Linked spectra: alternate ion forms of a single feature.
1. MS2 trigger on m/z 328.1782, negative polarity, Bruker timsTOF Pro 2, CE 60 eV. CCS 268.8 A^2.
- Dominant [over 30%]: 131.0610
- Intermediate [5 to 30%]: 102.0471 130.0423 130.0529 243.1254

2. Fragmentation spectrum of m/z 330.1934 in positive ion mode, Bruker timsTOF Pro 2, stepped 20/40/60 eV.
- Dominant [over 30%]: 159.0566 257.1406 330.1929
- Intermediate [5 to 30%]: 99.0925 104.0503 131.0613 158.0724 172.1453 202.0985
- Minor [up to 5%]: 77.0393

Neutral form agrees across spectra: 329.1855 from 328.1782 as [M-H]-, 329.1861 from 330.1934 as [M+H]+.
Q: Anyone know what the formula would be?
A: C17H23N5O2
Q: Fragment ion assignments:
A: from the [M-H]- precursor, 243.1254 C13H15N4O-; 131.0610 C8H7N2-; 130.0529 C8H6N2-; 130.0423 C7H4N3-
Q: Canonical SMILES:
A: c1cc(C)cc2c(C(=O)N3CCN(CC(=O)NCC)CC3)n[nH]c12
Q: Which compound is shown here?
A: N-ethyl-2-[4-(5-methyl-1H-indazole-3-carbonyl)piperazin-1-yl]acetamide
